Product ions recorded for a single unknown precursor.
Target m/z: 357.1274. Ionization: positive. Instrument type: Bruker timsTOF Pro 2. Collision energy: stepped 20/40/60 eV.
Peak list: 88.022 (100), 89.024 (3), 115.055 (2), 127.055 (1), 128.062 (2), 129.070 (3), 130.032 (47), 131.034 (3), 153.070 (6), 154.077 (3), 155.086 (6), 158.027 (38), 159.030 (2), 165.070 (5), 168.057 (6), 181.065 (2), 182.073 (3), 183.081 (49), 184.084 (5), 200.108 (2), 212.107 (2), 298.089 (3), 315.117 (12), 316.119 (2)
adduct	[M+H]+
formula	C19H20N2O3S
smiles	CC(=O)N1CSCC1C(=O)NCc1cccc(Oc2ccccc2)c1
name	(4R)-3-acetyl-N-[(3-phenoxyphenyl)methyl]-1,3-thiazolidine-4-carboxamide
